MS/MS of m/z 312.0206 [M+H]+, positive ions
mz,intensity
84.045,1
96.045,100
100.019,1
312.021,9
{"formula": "C12H10ClN3O3S", "precursor_ion": "C12H11ClN3O3S+", "smiles": "Cc1cnc(CNS(=O)(=O)c2ccc(C#N)cc2Cl)o1", "instrument": "Bruker timsTOF Pro 2", "collision_energy": "stepped 20/40/60 eV", "ccs": "168.8"}
